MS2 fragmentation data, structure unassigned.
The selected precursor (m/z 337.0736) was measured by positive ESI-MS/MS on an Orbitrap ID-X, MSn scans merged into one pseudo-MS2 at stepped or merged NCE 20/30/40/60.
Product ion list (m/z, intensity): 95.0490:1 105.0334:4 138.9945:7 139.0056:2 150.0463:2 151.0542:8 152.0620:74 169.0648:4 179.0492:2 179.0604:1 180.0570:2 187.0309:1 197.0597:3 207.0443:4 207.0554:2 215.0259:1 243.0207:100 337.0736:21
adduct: [M+H]+
neutral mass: 336.0666
fragments: 243.0207 C14H8ClO2+, 152.0620 C12H8+, 151.0542 C12H7+, 138.9945 C7H4ClO+, 105.0334 C7H5O+
diagnostic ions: 105.0334 = benzoyl
formula: C19H13ClN2O2
rdbe: 14
name: 2-(4-chlorobenzoyl)-N-(pyridin-4-yl)benzamide
smiles: O=C(Nc1ccncc1)c1ccccc1C(=O)c1ccc(Cl)cc1
